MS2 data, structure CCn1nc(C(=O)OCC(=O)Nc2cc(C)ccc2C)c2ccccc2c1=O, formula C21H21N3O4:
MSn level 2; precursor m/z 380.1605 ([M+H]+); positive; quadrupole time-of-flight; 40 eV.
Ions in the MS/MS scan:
strong (>30%): 130.0297 [C8H4NO+] 201.0668 [C11H9N2O2+]
medium (5-30%): 102.0349 [C7H4N+] 145.0407 [C8H5N2O+] 173.0719 [C10H9N2O+]
weak (<5%): 173.0358 [C9H5N2O2+] 219.0767 [C11H11N2O3+]
CCS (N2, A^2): 191.3
